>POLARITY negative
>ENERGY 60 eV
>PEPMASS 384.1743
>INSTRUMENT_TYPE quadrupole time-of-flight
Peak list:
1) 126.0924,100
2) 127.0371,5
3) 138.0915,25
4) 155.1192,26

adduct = [M+HCOO]-
candidate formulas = C17H23F2N3O2 (+0.8 ppm), C11H25N5O7 (+2.1 ppm), C15H22F5N3 (+8.0 ppm), C15H25N5O2S (+9.4 ppm); 32 CHNOPSFCl formulas within 10 ppm
formula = C17H23F2N3O2
precursor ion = C18H24F2N3O4-
fragments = 155.1192 C8H15N2O-, 138.0915 C8H12NO-, 127.0371 C7H5F2-, 126.0924 C7H12NO-
name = N-cyclopentyl-3-({[2-(3,5-difluorophenyl)ethyl]carbamoyl}amino)propanamide
smiles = O=C(CCNC(=O)NCCc1cc(F)cc(F)c1)NC1CCCC1
